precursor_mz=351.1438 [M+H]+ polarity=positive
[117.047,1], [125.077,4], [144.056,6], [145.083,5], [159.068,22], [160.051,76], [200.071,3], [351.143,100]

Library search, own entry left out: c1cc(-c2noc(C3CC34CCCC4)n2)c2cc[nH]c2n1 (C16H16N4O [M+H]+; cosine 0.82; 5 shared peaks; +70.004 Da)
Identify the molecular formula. C17H17F3N4O
Predicted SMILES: FC(F)(F)C1CCC(Cc2nc(-c3ccnc4[nH]ccc34)no2)CC1
Instrument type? Bruker timsTOF Pro 2
Collision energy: 40 eV
Collision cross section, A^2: 186.6
